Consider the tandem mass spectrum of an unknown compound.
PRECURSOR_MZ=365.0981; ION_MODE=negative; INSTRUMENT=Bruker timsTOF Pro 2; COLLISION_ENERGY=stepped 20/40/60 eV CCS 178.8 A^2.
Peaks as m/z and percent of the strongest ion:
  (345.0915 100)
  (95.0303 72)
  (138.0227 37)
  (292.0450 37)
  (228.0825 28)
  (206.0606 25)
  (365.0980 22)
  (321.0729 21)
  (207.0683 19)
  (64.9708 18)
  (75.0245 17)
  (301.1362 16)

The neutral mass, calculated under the [M-H]- assumption, is 365.0981 + 1.0073 = 366.1054 Da.
Filtering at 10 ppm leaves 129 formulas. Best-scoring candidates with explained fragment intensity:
C10H19FN8O2S2 -0.7 ppm, 84%
C17H19FN2O4S +1.1 ppm, 93%
C17H17ClF2N4O -1.4 ppm, 84%
Consensus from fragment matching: C17H19FN2O4S (+1.1 ppm error, RDBE 9).
Main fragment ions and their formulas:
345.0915 C17H17N2O4S-, loss of hydrogen fluoride (FH)
321.0729 C15H14FN2O3S-, loss of C2H4O
292.0450 C14H11FNO3S-, loss of C3H7NO
228.0825 C14H11FNO-, loss of C3H7NO3S
206.0606 C14H8NO-, loss of C3H10FNO3S
138.0227 C3H8NO3S-, loss of C14H10FNO
95.0303 C6H4F-, loss of C11H14N2O4S
75.0245 C6H3-, loss of C11H15FN2O4S
64.9708 HO2S-, loss of C17H17FN2O2
Verdict: CN(CCO)S(=O)(=O)c1ccccc1CNC(=O)c1ccccc1F (formula C17H19FN2O4S).
